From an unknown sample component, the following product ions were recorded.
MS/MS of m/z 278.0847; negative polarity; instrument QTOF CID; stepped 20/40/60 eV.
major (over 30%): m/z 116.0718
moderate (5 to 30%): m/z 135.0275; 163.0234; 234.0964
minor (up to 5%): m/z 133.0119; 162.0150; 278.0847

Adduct [M-H]- -> M = 278.0847 + 1.0073 = 279.0920 Da
Mass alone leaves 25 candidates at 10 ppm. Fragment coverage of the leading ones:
C8H18N5O2PS +0.3 ppm, 100%
C14H17NO3S -3.4 ppm, 100%
C8H16F3NO6 -3.6 ppm, 95%
C11H18FNO4S -7.5 ppm, 95%
C9H12F3N5O2 -8.4 ppm, 93%
Parsimony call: C14H17NO3S (-3.4 ppm, RDBE 7) beats C8H18N5O2PS, which covers the fragments equally but needs more heteroatom kinds.
Peak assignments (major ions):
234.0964 C13H16NOS-, loss of carbon dioxide (CO2)
163.0234 C9H7OS-, loss of C5H9NO2
135.0275 C8H7S-, loss of C6H9NO3
133.0119 C8H5S-, loss of C6H11NO3
116.0718 C5H10NO2-, loss of C9H6OS
Answer: C14H17NO3S, CCCN(CC(=O)O)C(=O)C1CSc2ccccc21
